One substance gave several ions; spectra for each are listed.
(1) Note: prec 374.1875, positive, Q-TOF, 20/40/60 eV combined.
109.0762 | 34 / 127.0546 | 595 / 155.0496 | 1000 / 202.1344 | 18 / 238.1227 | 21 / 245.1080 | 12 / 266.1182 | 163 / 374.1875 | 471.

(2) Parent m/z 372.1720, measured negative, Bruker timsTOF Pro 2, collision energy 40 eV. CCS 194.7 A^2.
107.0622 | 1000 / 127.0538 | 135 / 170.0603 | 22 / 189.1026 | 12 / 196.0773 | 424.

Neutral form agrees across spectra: 373.1802 from 374.1875 as [M+H]+; 373.1793 from 372.1720 as [M-H]-.
Q: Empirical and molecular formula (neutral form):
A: C23H23N3O2
Q: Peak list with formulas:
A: from the [M-H]- precursor, 196.0773 C13H10NO-, 127.0538 C10H7-, 107.0622 C6H7N2-
Q: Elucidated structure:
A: C1CCC(C(=O)Nc2ccc(C)cn2)CN1C(=O)c1ccc2ccccc2c1
